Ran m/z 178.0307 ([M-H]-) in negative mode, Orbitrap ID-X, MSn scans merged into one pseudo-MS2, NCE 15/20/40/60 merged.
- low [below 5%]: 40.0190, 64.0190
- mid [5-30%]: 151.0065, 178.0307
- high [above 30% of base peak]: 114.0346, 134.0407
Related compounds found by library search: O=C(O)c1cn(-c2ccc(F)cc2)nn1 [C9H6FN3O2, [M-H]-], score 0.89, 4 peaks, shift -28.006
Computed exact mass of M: 179.0383
Formula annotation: C9H6FNO2
Peak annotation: 134.0407 C8H5FN-, 114.0346 C8H4N-
Index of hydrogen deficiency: 7
Which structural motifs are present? carboxylic acid, benzene ring, indole, aryl fluoride
Top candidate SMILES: O=C(O)c1cc2c(F)cccc2[nH]1
